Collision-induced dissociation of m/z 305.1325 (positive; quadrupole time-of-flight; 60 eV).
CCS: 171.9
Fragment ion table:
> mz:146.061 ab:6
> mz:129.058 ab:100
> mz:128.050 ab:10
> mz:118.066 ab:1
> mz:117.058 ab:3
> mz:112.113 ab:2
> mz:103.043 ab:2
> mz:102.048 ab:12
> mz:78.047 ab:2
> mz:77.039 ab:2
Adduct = [M+H]+
Formula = C16H20N2O2S
Groups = sulfonamide; benzene ring; pyridine
Smiles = CCN(C1CCCC1)S(=O)(=O)c1cccc2ncccc12
